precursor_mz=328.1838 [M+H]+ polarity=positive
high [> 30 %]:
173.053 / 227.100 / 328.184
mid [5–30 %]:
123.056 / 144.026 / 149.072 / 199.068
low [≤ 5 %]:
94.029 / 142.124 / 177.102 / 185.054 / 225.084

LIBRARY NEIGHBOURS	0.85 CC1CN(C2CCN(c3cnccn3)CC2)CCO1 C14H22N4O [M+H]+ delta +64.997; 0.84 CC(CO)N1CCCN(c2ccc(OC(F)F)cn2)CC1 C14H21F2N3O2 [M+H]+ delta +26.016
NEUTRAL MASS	327.1758
CANDIDATE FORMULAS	C16H23F2N3O2 (+2.1 ppm), C15H28ClF2NO2 (-3.5 ppm), C10H26ClN7O3 (-6.2 ppm), C11H26FN5O3S (+7.6 ppm); 28 CHNOPSFCl formulas within 10 ppm
FORMULA	C16H23F2N3O2
FRAGMENTS	227.100 C11H13F2N2O+; 199.068 C9H9F2N2O+; 173.053 C7H7F2N2O+; 144.026 C6H4F2NO+
SMILES	C1CN(c2ccc(OC(F)F)cn2)CCC1N1CCOC(C)C1
INSTRUMENT	Bruker timsTOF Pro 2
COLLISION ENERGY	20/40/60 eV combined
CCS	168.7
